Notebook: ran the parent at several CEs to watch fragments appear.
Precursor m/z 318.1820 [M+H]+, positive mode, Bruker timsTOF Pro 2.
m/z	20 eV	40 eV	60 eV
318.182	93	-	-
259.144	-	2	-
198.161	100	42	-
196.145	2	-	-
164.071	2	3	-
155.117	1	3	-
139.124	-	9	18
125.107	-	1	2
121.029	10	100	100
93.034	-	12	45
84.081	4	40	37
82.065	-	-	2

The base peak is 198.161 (C10H20N3O+) when the collision energy is low and 121.029 (C7H5O2+) when it is high.
fragments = 198.161 C10H20N3O+, 139.124 C8H15N2+, 121.029 C7H5O2+, 93.034 C6H5O+, 84.081 C5H10N+
formula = C17H23N3O3
smiles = CN1CCCC(N2CCN(C(=O)c3ccc(O)cc3)CC2)C1=O
